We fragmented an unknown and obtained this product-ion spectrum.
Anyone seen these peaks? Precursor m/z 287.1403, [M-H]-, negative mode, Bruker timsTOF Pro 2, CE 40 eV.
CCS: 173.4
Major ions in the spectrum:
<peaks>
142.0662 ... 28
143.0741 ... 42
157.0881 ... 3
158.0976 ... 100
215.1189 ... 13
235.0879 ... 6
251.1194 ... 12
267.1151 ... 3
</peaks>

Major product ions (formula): 251.1194 C16H15N2O-; 235.0879 C15H11N2O-; 215.1189 C13H15N2O-; 158.0976 C11H12N-; 143.0741 C10H9N-; 142.0662 C10H8N-
Calculated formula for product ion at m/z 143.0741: C10H9N-
Which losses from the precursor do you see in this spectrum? H4O2 (two waters) to 251.1194
Elemental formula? C16H20N2O3
From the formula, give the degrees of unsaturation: 8
Best-matching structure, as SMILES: CC(C)c1ccc2cc(C(=O)N3CC(O)C(O)C3)[nH]c2c1
